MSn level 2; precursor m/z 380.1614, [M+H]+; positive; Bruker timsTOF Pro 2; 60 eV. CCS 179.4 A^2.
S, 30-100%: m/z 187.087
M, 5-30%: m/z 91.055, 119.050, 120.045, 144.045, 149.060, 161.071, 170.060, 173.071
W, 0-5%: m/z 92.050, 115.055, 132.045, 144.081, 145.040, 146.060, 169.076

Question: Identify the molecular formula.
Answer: C21H21N3O4
Question: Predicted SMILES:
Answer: O=C(CCCc1nc2ccccc2c(=O)[nH]1)NCCc1ccc2c(c1)OCO2
